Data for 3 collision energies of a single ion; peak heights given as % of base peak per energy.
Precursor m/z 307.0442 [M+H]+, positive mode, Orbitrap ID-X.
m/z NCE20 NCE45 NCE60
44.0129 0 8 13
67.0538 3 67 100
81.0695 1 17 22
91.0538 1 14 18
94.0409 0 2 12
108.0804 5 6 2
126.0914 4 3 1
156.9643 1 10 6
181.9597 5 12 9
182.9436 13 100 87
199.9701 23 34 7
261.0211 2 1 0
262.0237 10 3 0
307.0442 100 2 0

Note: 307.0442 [C14H16BrN2O+] is the top peak at low CE, replaced by 67.0538 [C5H7+] once the energy is high.
Question: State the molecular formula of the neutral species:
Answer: C14H15BrN2O
Question: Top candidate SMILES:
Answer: O=C(NN=C1CC2CCC1C2)c1ccccc1Br
